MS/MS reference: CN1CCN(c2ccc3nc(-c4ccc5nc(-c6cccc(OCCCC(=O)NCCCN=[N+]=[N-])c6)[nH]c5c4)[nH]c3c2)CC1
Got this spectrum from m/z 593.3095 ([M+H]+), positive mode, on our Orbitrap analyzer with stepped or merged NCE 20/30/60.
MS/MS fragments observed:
56.049 412 C3H6N+
70.065 105 C4H8N+
86.060 122 C4H8NO+
131.060 100
141.102 109
326.116 82
354.136 167 C21H16N5O+
366.135 125 C22H16N5O+
368.151 300 C22H18N5O+
396.207 379
425.208 553 C25H25N6O+
437.208 89 C26H25N6O+
465.236 99
510.260 999 C29H32N7O2+
565.305 91
593.310 446 C32H37N10O2+
